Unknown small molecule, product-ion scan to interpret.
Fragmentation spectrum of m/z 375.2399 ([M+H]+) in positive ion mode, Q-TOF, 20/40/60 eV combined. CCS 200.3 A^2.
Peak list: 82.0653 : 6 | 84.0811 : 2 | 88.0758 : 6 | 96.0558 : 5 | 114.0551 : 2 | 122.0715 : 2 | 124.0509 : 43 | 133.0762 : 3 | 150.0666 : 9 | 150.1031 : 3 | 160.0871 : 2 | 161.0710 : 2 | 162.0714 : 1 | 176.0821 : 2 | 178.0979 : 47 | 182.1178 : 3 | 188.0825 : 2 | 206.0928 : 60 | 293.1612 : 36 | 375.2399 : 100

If [M+H]+ is correct, the neutral compound is 375.2399 - 1.0073 = 374.2326 Da.
Of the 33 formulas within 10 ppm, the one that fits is C20H30N4O3 (+2.2 ppm, RDBE 8).
Consistent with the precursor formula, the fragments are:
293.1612 C14H21N4O3+, loss of C6H10
206.0928 C10H12N3O2+, loss of C10H19NO
182.1178 C10H16NO2+, loss of C10H15N3O
178.0979 C9H12N3O+, loss of C11H19NO2
150.0666 C7H8N3O+, loss of C13H23NO2
124.0509 C5H6N3O+, loss of C15H25NO2
96.0558 C4H6N3+, loss of C16H25NO3
88.0758 C4H10NO+, loss of C16H21N3O2
82.0653 C5H8N+, loss of C15H23N3O3
Rough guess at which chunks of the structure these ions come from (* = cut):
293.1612 *Oc1cncc(N2CCC(C(=O)N3CCOCC3)CC2)n1
206.0928 *Oc1cncc(N2CCC(C(*)=O)CC2)n1
182.1178 *CCC(CC*)C(=O)N1CCOCC1
178.0979 *Oc1cncc(N2CCC(*)CC2)n1
Match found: C20H30N4O3 / O=C(C1CCN(c2cncc(OCC3CCCC3)n2)CC1)N1CCOCC1
